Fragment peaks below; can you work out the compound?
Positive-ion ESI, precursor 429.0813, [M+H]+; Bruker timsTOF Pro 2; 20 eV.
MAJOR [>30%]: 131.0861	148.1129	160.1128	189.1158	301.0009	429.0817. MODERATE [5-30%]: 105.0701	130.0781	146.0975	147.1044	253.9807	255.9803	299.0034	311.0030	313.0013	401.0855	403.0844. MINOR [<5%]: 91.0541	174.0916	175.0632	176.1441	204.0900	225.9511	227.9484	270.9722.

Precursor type [M+H]+; M(neutral) = 429.0813 - 1.0073 = 428.0740 Da.
The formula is C21H21BrN2O3 (+1.1 ppm, RDBE 12).
How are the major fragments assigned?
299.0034 C11H12BrN2O3+, loss of C10H10
189.1158 C12H15NO+, loss of C9H7BrNO2
160.1128 C11H14N+, loss of C10H8BrNO3
148.1129 C10H14N+, loss of C11H8BrNO3
131.0861 C10H11+, loss of C11H11BrN2O3
Each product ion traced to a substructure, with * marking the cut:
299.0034 *NC(=O)COc1c(Br)cc(C#N)cc1OCC
189.1158 *CC(=O)NCC1(c2ccccc2)CC1
148.1129 *NCC1(c2ccccc2)CC1
131.0861 *CC1(c2ccccc2)CC1
Annotation: CCOc1cc(C#N)cc(Br)c1OCC(=O)NCC1(c2ccccc2)CC1, C21H21BrN2O3
